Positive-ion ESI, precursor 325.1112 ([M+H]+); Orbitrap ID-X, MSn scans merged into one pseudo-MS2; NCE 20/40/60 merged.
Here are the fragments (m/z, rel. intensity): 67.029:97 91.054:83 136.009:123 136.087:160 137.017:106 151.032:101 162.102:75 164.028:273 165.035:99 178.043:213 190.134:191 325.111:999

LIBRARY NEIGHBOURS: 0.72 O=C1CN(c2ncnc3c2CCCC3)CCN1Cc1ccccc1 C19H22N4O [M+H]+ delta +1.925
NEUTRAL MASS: 324.1045
FORMULA: C17H16N4OS
RDBE: 12
SMILES: C1(=O)CN(c2ncnc3ccsc23)CCN1Cc1ccccc1
